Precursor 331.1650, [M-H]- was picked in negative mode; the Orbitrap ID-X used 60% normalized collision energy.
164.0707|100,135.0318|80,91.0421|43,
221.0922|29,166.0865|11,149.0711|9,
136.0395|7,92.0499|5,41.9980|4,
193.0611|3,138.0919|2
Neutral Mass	332.1736
Formula	C18H24N2O4
Fragments	164.0707 C9H10NO2-; 135.0318 C7H5NO2-; 91.0421 C6H5N-
Smiles	CCOC(=O)c1cccc(NC(=O)CNC(=O)C2CCCCC2)c1
